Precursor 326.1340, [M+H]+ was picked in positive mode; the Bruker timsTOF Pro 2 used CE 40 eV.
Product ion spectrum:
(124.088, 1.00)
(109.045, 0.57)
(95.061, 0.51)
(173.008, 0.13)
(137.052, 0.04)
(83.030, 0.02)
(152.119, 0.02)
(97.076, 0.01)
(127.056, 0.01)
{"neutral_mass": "325.1260", "precursor_ion": "C15H21FN3O2S+", "fragments": "173.008 C7H6FO2S+, 109.045 C7H6F+, 95.061 C5H7N2+", "formula": "C15H20FN3O2S", "rdbe": "7", "groups": "sulfonamide, benzene ring, pyrazole, aryl fluoride", "smiles": "CCCN(Cc1cnn(C)c1)S(=O)(=O)c1cc(C)cc(F)c1"}
